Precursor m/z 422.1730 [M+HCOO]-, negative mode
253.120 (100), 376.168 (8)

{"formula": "C19H24FN3O4", "smiles": "CCOC(=O)N1CCC(NC(=O)C2CC(=O)N(c3ccccc3F)C2)CC1", "name": "ethyl 4-[1-(2-fluorophenyl)-5-oxopyrrolidine-3-amido]piperidine-1-carboxylate", "instrument": "Bruker timsTOF Pro 2", "collision_energy": "20 eV", "ccs": "208.1"}
